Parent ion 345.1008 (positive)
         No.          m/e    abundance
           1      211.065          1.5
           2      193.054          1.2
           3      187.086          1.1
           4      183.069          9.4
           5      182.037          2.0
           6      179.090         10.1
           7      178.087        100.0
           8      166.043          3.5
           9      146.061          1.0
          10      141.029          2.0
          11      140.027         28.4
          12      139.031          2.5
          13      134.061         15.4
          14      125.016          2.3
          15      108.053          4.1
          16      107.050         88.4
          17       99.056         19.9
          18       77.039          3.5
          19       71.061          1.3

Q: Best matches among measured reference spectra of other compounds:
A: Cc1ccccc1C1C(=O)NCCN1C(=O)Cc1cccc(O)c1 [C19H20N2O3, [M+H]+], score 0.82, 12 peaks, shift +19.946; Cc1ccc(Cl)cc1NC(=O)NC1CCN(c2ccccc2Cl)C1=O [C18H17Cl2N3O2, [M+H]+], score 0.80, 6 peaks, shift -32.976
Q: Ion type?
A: [M+H]+
Q: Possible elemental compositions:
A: C18H17ClN2O3 (+2.2 ppm), C14H23Cl2FO4 (-6.4 ppm), C10H14FN8O3P (+7.2 ppm), C23H17ClO (-9.5 ppm); 94 CHNOPSFCl formulas within 10 ppm
Q: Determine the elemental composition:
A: C18H17ClN2O3
Q: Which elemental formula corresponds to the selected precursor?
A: C18H18ClN2O3+
Q: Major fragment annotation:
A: 178.087 C10H12NO2+, 140.027 C7H7ClN+, 107.050 C7H7O+
Q: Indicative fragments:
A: 125.016 = chlorobenzyl, 77.039 = phenyl
Q: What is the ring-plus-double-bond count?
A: 11
Q: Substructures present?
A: amide, lactam, phenol, benzene ring, piperazine, aryl chloride
Q: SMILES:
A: O=C1NCCN(C(=O)Cc2cccc(O)c2)C1c1ccccc1Cl
Q: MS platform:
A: Bruker timsTOF Pro 2
Q: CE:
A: 40 eV
Q: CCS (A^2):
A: 177.6
